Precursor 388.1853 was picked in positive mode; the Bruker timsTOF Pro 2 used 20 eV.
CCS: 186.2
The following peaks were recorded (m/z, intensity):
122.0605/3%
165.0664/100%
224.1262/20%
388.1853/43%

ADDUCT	[M+H]+
NEUTRAL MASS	387.1770
CANDIDATE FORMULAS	C15H34ClN3O2S2 (-0.2 ppm), C18H24F3N3O3 (+2.7 ppm), C14H23F2N9S (+3.9 ppm), C18H30NO6P (-7.9 ppm), C11H30N7O4PS (-9.7 ppm); 79 CHNOPSFCl formulas within 10 ppm
FORMULA	C18H24F3N3O3
FRAGMENTS	224.1262 C10H17F3NO+; 165.0664 C8H9N2O2+; 122.0605 C7H8NO+
SMILES	COc1cccc(CNC(=O)N2CCC(C(F)(F)F)C3(CCOCC3)C2)n1
